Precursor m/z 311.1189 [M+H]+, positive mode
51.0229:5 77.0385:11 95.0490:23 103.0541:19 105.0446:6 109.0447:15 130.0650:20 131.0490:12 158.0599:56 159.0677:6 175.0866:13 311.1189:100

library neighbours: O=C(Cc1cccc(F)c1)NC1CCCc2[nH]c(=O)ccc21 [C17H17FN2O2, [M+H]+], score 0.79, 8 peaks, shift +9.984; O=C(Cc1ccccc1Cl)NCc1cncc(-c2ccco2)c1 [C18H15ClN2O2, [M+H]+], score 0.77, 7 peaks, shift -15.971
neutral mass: 310.1118
candidate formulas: C11H23N2O4PS (0.0 ppm), C18H15FN2O2 (-0.4 ppm), C20H19ClO (-2.6 ppm), C13H15F5N2O (+3.8 ppm), C15H16F2N2O3 (-4.1 ppm); 24 CHNOPSFCl formulas within 5 ppm
formula: C18H15FN2O2
precursor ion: C18H16FN2O2+
fragments: 175.0866 C10H11N2O+, 158.0599 C10H8NO+, 130.0650 C9H8N+, 109.0447 C7H6F+, 103.0541 C8H7+
smiles: O=C(Cc1ccc(F)cc1)NCc1ccc(-c2ccoc2)nc1
instrument: Orbitrap ID-X, MSn scans merged into one pseudo-MS2
collision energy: merged NCE 20/40/45/60
